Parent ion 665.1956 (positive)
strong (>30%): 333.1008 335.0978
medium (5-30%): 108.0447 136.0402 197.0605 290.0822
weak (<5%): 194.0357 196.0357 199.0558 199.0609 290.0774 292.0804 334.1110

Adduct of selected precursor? [2M+H]+. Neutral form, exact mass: 332.0928. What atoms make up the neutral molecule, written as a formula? C17H17ClN2O3. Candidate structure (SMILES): COc1ccc(Cl)c2c1N(C(=O)c1cccc(=O)n1C)CCC2. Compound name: 6-(5-chloro-8-methoxy-1,2,3,4-tetrahydroquinoline-1-carbonyl)-1-methyl-1,2-dihydropyridin-2-one. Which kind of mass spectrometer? Bruker timsTOF Pro 2. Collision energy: 60 eV. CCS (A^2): 269.0.
